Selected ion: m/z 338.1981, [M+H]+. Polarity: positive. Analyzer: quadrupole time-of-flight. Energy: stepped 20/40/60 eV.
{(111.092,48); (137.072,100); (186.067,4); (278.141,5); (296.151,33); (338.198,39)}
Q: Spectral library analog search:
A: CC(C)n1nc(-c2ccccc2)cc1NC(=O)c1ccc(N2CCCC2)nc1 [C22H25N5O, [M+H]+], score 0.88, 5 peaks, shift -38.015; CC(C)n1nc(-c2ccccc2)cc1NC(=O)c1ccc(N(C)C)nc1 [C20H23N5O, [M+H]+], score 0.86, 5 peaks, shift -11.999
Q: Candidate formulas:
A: C19H23N5O (+1.7 ppm), C16H24FN5O2 (-1.7 ppm), C11H27N7O3S (+3.6 ppm), C14H29FN3O3P (-6.6 ppm), C16H33ClNO2P (-8.7 ppm); 23 CHNOPSFCl formulas within 10 ppm
Q: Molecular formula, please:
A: C19H23N5O
Q: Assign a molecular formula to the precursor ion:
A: C19H24N5O+
Q: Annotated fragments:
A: 296.151 C16H18N5O+; 278.141 C16H16N5+; 186.067 C10H8N3O+; 137.072 C7H9N2O+; 111.092 C6H11N2+
Q: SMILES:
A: Cc1nn(C)c(C)c1C(=O)Nc1cc(-c2ccccc2)nn1C(C)C
